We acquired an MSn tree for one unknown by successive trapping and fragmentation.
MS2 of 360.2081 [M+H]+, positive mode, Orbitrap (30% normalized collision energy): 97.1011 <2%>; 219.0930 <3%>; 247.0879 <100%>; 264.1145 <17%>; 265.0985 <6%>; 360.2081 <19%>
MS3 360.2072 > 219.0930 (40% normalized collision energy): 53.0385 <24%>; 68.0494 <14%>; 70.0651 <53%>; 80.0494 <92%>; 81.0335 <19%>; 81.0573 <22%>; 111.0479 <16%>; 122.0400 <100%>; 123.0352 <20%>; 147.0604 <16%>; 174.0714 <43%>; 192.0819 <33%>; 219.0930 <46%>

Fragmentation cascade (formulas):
C20H27FN3O2+ -(C8H15NO)-> C12H12FN2O+
- Suggest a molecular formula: C20H26FN3O2
- Name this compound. 1-(4-fluorophenyl)-N-(2-methylcyclohexyl)-4-propoxy-1H-pyrazole-3-carboxamide
- Assigned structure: CCCOc1cn(-c2ccc(F)cc2)nc1C(=O)NC1CCCCC1C
